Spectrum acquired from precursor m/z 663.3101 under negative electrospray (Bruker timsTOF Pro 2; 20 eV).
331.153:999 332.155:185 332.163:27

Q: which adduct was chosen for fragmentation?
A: [2M-H]-
Q: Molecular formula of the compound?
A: C15H20N6O3
Q: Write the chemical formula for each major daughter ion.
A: 331.153 C15H19N6O3-
